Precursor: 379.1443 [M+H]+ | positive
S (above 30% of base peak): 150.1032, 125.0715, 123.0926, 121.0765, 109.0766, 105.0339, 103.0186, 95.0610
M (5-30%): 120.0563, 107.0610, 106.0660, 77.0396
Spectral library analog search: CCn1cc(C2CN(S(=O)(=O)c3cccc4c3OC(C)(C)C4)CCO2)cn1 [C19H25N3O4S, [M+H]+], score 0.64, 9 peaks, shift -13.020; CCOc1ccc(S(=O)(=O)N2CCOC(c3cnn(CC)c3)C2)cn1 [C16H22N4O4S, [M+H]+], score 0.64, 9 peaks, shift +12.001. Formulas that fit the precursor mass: C17H22N4O4S (+2.2 ppm), C16H27ClN2O4S (-2.6 ppm), C16H21F3N2O5 (-8.5 ppm), C15H21F3N4O2S (+8.7 ppm), C22H19F5 (-9.7 ppm); 125 CHNOPSFCl formulas within 10 ppm. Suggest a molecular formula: C17H22N4O4S. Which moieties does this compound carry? amide; sulfonamide; benzene ring; morpholine; pyrazole. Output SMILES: CCn1cc(C2CN(S(=O)(=O)c3ccc(C(=O)NC)cc3)CCO2)cn1. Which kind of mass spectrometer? Bruker timsTOF Pro 2. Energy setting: 60 eV. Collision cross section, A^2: 179.0.
